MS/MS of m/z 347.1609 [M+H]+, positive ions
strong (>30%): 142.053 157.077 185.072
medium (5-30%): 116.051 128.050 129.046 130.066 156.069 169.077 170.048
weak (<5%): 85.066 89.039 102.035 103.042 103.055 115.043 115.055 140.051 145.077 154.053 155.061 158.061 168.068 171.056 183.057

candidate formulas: C18H22N2O5 (+2.2 ppm), C9H27N6O4PS (-4.6 ppm), C12H23N6O4P (+5.2 ppm); 67 CHNOPSFCl formulas within 10 ppm
formula: C18H22N2O5
precursor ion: C18H23N2O5+
fragments: 185.072 C11H9N2O+; 157.077 C10H9N2+; 156.069 C10H8N2+; 142.053 C9H6N2+; 130.066 C9H8N+
rdbe: 9
smiles: COC(=O)c1c(NC(=O)COCC2CCCO2)c2ccccc2n1C
instrument: Bruker timsTOF Pro 2
collision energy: 60 eV
ccs: 181.4
